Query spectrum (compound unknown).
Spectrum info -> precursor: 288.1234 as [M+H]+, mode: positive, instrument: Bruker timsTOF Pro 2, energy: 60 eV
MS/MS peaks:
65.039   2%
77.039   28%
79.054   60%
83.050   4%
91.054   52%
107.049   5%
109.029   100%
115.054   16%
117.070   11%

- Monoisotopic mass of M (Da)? 287.1158
- What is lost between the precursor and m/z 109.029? C10H13NO2
- Elemental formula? C16H17NO4
- Hydrogen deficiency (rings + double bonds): 9
- Any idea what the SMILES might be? c1ccc(C(CC)(NC(=O)c2ccc(C)o2)C(=O)O)cc1
- Proposed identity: 2-[(5-methylfuran-2-yl)formamido]-2-phenylbutanoic acid
